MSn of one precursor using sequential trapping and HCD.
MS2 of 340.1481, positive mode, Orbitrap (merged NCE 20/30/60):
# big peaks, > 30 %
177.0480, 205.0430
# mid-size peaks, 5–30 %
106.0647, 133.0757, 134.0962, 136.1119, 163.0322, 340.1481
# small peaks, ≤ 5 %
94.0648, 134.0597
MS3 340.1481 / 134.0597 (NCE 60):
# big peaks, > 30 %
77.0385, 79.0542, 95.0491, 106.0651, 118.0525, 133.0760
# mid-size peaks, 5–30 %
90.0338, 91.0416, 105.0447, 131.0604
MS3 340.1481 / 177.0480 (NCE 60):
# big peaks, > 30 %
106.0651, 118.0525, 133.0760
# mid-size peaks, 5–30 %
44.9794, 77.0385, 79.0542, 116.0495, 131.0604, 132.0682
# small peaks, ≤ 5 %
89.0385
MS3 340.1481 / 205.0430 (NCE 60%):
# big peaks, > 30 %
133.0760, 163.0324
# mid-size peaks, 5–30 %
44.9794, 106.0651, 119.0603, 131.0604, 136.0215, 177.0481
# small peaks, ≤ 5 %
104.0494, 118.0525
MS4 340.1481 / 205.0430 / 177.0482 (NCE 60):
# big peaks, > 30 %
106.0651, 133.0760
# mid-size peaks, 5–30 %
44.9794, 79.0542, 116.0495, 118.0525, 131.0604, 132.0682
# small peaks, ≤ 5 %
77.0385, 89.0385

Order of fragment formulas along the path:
C19H22N3OS+, minus C11H14N2S gives C8H8NO+
C19H22N3OS+, minus C10H13NO gives C9H9N2S+
C19H22N3OS+, minus C9H13N gives C10H9N2OS+, minus CO gives C9H9N2S+
Adduct	[M+H]+
Formula	C19H21N3OS
Smiles	S(CC(=O)N(c1ccccc1)C(C)C)c1nc2c(C)cccc2[nH]1
